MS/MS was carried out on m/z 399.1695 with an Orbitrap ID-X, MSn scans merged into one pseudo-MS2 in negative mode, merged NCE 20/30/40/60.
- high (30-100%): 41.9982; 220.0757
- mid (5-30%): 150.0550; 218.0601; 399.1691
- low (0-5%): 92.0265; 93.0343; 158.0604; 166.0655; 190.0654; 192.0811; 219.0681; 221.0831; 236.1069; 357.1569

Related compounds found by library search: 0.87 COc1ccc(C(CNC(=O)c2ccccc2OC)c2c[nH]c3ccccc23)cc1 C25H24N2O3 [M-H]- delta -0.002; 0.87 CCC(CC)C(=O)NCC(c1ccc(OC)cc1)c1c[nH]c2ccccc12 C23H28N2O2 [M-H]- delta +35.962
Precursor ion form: [M-H]-
What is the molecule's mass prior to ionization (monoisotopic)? 400.1787
Candidate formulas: C14H26F2N4O7 (-0.4 ppm), C10H22F6N8O2 (-0.5 ppm), C19H29ClN2O5 (+0.7 ppm), C11H26F2N10S2 (+4.1 ppm), C25H24N2O3 (-4.8 ppm); 54 CHNOPSFCl formulas within 5 ppm
Anyone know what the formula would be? C25H24N2O3
Annotate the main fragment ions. 220.0757 C15H10NO-; 218.0601 C15H8NO-; 192.0811 C14H10N-; 150.0550 C8H8NO2-; 41.9982 CNO-
double_bond_equivalents: 15
Which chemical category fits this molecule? Amaryllidaceae alkaloids
Propose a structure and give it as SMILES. COc1ccc(C(=O)NCC(c2ccc(OC)cc2)c2c[nH]c3ccccc23)cc1
